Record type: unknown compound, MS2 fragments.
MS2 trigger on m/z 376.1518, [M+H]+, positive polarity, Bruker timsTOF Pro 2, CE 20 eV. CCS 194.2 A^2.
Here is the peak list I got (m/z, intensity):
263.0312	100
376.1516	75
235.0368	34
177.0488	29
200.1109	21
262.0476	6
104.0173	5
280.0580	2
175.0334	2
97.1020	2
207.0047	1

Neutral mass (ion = [M+H]+): 376.1518 - 1.0073 = 375.1445 Da.
Searched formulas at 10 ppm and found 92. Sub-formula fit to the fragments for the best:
C19H25N3OS2 +1.7 ppm, 100%
C17H30NO2PS2 -2.8 ppm, 100%
C18H30ClNOS2 -3.2 ppm, 100%
Rather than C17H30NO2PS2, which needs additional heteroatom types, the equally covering C19H25N3OS2 is selected (+1.7 ppm, RDBE 9).
Subformula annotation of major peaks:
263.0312 C12H11N2OS2+, loss of C7H15N
262.0476 C12H12N3S2+, loss of C7H14O
235.0368 C11H11N2S2+, loss of C8H15NO
200.1109 C10H18NOS+, loss of C9H8N2S
177.0488 C9H9N2S+, loss of C10H17NOS
104.0173 C3H6NOS+, loss of C16H20N2S
Parts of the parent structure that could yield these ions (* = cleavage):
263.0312 *C(=O)C(C)SCc1nnc(-c2ccccc2)s1
235.0368 *C(C)SCc1nnc(-c2ccccc2)s1
200.1109 *SC(C)C(=O)NC1CCCCC1C
177.0488 *Cc1nnc(-c2ccccc2)s1
In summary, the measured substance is n1nc(-c2ccccc2)sc1CSC(C)C(=O)NC1CCCCC1C, of composition C19H25N3OS2.
